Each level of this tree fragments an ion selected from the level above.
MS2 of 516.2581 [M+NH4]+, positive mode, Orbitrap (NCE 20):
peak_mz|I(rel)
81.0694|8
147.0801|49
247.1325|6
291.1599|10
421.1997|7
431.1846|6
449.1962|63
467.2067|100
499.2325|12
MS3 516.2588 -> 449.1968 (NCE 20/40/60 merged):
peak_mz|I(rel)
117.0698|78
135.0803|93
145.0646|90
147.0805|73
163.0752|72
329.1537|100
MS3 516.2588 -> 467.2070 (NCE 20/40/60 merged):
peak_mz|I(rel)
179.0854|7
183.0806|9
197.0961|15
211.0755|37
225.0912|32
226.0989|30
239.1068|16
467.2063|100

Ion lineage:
C28H38NO8+ -(CH9NO2)-> C27H29O6+
C28H38NO8+ -(CH7NO)-> C27H31O7+
Formula: C28H34O8
Name: Deacetylnimbin
Smiles: COC(=O)CC1C2(C)C3=C(C)C(c4ccoc4)CC3OC2C(O)C2C(C)(C(=O)OC)C=CC(=O)C21C
